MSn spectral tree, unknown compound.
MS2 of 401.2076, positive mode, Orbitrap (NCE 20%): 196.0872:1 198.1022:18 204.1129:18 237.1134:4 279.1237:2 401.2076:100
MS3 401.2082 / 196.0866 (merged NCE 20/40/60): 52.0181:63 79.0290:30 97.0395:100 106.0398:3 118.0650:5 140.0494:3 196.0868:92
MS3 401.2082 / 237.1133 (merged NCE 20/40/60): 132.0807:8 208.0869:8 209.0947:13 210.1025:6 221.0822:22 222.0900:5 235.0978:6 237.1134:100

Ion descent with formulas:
C23H25N6O+, minus C11H15N3O gives C12H10N3+
C23H25N6O+, minus C9H12N2O gives C14H13N4+
- How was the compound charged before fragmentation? [M+H]+
- Molecular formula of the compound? C23H24N6O
- Which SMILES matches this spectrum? Cc1ccc(-c2nc3cnccn3c2NCCC(=O)NC(C)c2ccccn2)cc1
